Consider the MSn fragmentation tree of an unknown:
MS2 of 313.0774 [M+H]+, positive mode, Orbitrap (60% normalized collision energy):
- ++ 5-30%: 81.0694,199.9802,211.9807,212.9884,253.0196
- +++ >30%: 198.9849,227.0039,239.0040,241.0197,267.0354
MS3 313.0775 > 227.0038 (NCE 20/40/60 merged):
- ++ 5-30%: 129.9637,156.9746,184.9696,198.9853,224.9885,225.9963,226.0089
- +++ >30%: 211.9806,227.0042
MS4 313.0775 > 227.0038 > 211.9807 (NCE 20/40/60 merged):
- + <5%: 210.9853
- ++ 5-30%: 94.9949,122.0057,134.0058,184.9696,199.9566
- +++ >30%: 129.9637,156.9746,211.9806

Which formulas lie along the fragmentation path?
C14H18ClN2O2S+ -(C5H10O)-> C9H8ClN2OS+ -(CH3)-> C8H5ClN2OS+
Which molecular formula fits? C14H17ClN2O2S
Which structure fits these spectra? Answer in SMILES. COc1ccc(Cl)c2sc(N3CCCC(CO)C3)nc12
